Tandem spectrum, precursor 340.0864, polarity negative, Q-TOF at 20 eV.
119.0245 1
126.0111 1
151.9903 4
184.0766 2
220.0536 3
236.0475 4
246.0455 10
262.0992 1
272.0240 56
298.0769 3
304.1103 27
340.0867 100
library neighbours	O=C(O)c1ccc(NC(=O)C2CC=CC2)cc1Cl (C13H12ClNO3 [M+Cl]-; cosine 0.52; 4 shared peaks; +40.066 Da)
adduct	[M-H]-
formula	C18H16ClN3O2
precursor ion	C18H15ClN3O2-
fragments	304.1103 C18H14N3O2-; 272.0240 C13H7ClN3O2-; 246.0455 C12H9ClN3O-; 151.9903 C7H3ClNO-
smiles	C#CCCCC(=O)Nc1ccc(C(=O)Nc2cccnc2)c(Cl)c1
name	2-chloro-4-(hex-5-ynamido)-N-(pyridin-3-yl)benzamide
